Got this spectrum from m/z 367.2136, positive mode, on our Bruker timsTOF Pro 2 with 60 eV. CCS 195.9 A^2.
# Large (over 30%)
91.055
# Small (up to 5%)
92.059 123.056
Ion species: [M+H]+. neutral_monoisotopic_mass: 366.2056. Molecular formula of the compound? C21H26N4O2. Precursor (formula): C21H27N4O2+. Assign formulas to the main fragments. 91.055 C7H7+. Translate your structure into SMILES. Cc1nn(Cc2ccccc2)c(C)c1C(=O)N1CCN(C(=O)C2CC2)CC1.
